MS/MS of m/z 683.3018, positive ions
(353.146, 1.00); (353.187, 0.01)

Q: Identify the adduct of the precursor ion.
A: [2M+Na]+
Q: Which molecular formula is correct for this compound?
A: C16H21F3N2O2
Q: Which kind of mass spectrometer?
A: Bruker timsTOF Pro 2
Q: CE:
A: 60 eV
Q: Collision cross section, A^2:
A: 264.9
